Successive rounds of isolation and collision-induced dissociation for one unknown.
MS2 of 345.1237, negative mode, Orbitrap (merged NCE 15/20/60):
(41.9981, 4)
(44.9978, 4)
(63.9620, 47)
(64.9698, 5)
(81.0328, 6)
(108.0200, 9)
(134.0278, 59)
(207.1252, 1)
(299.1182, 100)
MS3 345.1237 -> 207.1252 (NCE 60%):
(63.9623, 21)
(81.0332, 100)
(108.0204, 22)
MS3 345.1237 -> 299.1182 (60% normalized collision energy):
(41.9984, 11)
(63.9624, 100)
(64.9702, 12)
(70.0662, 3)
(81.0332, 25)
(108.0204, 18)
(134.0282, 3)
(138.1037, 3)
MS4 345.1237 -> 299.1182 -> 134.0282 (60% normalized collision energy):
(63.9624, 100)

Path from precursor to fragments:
C13H21N4O5S- -(C3H6O4S)-> C10H15N4O-
C13H21N4O5S- -(CH2O2)-> C12H19N4O3S- -(C8H11N3O)-> C4H8NO2S-
Adduct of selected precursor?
[M+HCOO]-
What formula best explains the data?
C12H20N4O3S
Please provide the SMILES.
CC(C)(C)n1cc(NC(=O)N2CCS(=O)(=O)CC2)cn1
